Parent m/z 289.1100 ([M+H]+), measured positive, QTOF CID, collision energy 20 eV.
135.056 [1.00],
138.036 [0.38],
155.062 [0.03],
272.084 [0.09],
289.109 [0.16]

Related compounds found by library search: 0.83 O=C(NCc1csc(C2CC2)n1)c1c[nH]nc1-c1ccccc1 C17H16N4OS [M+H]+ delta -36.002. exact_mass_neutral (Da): 288.1023. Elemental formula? C14H13FN4O2. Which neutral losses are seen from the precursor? H3N (ammonia) to 272.084. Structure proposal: c1(C(=O)Nc2ccc(C(N)=O)c(F)c2)cc(C2CC2)[nH]n1.
